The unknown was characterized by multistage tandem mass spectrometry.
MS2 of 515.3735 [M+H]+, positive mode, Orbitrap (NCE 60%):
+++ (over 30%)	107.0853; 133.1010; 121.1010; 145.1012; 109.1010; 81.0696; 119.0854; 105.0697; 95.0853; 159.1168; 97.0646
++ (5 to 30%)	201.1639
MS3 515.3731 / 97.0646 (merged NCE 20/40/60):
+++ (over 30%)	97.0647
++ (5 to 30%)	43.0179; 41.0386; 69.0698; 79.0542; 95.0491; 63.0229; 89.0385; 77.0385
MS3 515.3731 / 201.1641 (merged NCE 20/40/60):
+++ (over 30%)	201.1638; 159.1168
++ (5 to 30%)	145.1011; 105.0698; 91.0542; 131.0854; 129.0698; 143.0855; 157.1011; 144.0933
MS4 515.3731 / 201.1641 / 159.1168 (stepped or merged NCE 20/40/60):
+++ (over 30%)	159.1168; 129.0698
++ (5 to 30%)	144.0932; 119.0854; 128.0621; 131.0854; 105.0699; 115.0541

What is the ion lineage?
C32H51O5+, minus C26H42O4 gives C6H9O+
C32H51O5+, minus C17H30O5 gives C15H21+, minus C3H6 gives C12H15+
Give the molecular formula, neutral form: C32H50O5
Structure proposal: C1(C(C)CC(OC(C)=O)C2OC2(C)C)=C2CC(O)C3C4(C)CCC(=O)C(C)(C)C4CCC3(C)C2(C)CC1
Can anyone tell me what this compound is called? Alisol B 23-acetate
